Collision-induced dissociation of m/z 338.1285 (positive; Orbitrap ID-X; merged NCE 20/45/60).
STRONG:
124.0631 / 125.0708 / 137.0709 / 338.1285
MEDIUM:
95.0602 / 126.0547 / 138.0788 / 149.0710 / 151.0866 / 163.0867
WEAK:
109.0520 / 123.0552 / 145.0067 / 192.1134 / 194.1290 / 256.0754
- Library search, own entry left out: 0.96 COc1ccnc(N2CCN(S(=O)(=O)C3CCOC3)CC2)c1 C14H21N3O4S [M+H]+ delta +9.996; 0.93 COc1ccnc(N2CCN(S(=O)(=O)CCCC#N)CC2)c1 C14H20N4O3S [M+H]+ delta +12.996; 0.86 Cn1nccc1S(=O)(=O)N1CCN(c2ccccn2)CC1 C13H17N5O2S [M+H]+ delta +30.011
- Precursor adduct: [M+H]+
- MolecularFormula: C14H19N5O3S
- Can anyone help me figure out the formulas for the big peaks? 137.0709 C7H9N2O+; 125.0708 C6H9N2O+; 124.0631 C6H8N2O+
- Can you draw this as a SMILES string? Cc1[nH]ncc1S(=O)(=O)N1CCN(c2cc(OC)ccn2)CC1
